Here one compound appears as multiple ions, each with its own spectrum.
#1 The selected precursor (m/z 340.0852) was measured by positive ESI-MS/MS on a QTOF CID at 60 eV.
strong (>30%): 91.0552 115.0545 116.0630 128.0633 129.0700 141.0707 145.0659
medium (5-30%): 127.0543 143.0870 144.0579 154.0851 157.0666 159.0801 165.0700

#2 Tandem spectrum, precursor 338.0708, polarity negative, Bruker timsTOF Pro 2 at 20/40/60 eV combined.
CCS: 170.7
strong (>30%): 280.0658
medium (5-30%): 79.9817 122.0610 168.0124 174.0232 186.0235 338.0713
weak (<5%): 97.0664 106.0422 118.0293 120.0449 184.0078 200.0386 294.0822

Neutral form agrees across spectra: 339.0779 from 340.0852 as [M+H]+, 339.0781 from 338.0708 as [M-H]-.
Molecular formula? C15H17NO6S
Exercise: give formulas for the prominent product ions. from the [M-H]- precursor, 280.0658 C13H14NO4S-; 174.0232 C6H8NO3S-; 168.0124 C7H6NO2S-; 122.0610 C7H8NO-; 79.9817 H2NO2S-
SMILES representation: Cc1cc(S(=O)(=O)NCc2cccc(OCC(=O)O)c2)c(C)o1
